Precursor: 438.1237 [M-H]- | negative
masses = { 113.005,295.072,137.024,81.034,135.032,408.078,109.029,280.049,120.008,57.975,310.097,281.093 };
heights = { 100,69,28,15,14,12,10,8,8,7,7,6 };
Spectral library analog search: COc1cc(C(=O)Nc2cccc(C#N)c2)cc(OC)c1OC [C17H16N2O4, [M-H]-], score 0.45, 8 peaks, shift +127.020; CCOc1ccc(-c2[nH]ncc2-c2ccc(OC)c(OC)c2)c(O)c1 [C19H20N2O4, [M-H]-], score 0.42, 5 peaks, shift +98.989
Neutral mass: 439.1314
From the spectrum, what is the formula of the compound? C21H21N5O4S
SMILES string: COc1cc(C(=O)Nc2ccc(-c3nn4c(C)nnc4s3)cc2C)cc(OC)c1OC
Instrument: Orbitrap ID-X
Which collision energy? NCE 60%
